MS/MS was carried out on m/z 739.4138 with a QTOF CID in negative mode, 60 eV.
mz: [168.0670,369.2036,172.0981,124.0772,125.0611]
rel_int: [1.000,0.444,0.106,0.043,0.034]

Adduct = [2M-H]-
Formula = C18H30N2O6
Precursor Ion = C36H59N4O12-
Fragments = 369.2036 C18H29N2O6-, 172.0981 C8H14NO3-, 168.0670 C8H10NO3-, 125.0611 C7H9O2-, 124.0772 C7H10NO-
Smiles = CCOC(=O)C1(COC)CCN(C(=O)NC2CCC(C(=O)O)CC2)CC1
